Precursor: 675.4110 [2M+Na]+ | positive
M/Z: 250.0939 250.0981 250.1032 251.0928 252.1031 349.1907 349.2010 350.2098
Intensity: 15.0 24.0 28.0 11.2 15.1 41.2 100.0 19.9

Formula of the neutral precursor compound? C19H26N4O. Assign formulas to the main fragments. 349.2010 C19H26N4NaO+; 250.0981 C15H12N3O+; 250.0939 C13H13N3NaO+. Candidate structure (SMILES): N(C)(CC1CCC1)C(=O)NC(Cc1nccn1C)c1ccccc1. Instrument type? Bruker timsTOF Pro 2. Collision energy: 60 eV. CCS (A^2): 266.3.
